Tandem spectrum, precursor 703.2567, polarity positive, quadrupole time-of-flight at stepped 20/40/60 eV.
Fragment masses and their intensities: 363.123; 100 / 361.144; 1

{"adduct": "[2M+Na]+", "formula": "C18H17FN4O2", "precursor_ion": "C36H34F2N8NaO4+", "fragments": "363.123 C18H17FN4NaO2+"}
